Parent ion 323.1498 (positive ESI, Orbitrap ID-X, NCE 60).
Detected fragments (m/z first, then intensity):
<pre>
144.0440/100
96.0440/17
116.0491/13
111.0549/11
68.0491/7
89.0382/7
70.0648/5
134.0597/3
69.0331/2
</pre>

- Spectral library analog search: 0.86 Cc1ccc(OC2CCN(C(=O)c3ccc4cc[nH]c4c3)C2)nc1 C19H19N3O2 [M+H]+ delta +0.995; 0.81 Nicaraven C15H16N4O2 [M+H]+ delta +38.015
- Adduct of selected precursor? [M+H]+
- What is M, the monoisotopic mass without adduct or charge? 322.1430
- Which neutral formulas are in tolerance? C18H18N4O2 (-1.4 ppm), C11H18N10S (-3.5 ppm), C13H21F3N4S (-4.3 ppm), C12H24Cl2N6 (-4.4 ppm); 21 CHNOPSFCl formulas within 5 ppm
- Which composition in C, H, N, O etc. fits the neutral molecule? C18H18N4O2
- Identify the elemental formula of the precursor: C18H19N4O2+
- Formula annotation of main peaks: 144.0440 C9H6NO+, 116.0491 C8H6N+, 111.0549 C5H7N2O+, 96.0440 C5H6NO+, 68.0491 C4H6N+
- Informative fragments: 70.0648 = pyrrolinium (proline/pyrrolidine immonium)
- Structure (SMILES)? Cc1ccc(OC2CCN(C(=O)c3cc4ccccc4[nH]3)C2)nn1
